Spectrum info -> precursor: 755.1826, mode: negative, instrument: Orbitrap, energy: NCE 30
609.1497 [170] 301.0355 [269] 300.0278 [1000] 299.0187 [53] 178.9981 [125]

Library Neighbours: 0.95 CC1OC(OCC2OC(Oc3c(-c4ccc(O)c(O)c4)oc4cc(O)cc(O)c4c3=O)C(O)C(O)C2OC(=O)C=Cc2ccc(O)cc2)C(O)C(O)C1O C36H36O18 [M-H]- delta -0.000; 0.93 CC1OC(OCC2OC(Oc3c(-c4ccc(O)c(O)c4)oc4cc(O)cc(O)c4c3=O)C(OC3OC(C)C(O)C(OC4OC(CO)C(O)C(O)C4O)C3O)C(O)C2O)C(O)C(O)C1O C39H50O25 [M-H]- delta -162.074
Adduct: [M-H]-
Neutral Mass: 756.1902
Formula: C36H36O18
Fragments: 301.0355 C15H9O7-, 300.0278 C15H8O7-, 299.0187 C15H7O7-
Np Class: Shikimates and Phenylpropanoids > Flavonoids
Groups: ester, phenol, alcohol, glycoside, benzene ring
Smiles: CC1OC(Oc2c(-c3ccc(O)c(O)c3)oc3cc(O)cc(O)c3c2=O)C(OC2OC(COC(=O)C=Cc3ccc(O)cc3)C(O)C(O)C2O)C(O)C1O
Name: Quercetin 3-O-[2''-O-(6'''-O-p-coumaroyl)-b-D-glucopyranosyl]-a-L-rhamnopyranoside
Main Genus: Ginkgo
